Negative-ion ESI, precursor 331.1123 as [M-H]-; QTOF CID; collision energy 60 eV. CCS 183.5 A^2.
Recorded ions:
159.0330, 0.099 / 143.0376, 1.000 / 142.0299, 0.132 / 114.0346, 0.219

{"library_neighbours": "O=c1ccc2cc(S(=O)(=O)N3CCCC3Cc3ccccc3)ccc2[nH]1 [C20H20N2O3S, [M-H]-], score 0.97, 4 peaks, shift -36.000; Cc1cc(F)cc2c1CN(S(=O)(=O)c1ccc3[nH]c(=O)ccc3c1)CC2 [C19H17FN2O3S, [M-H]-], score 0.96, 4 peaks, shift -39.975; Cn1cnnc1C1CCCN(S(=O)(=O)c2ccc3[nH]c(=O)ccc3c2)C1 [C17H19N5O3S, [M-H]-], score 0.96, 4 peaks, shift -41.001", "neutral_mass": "332.1195", "candidate_formulas": "C17H20N2O3S (+0.3 ppm), C9H24N4O5S2 (+2.3 ppm), C22H17FO2 (-5.1 ppm), C14H24N2O3S2 (-9.8 ppm); 72 CHNOPSFCl formulas within 10 ppm", "formula": "C17H20N2O3S", "fragments": "143.0376 C9H5NO-, 142.0299 C9H4NO-, 114.0346 C8H4N-", "rdbe": "9", "groups": "sulfonamide; benzene ring; pyridine; piperidine", "smiles": "O=c1ccc2cc(S(=O)(=O)N3CCC(C4CC4)CC3)ccc2[nH]1"}
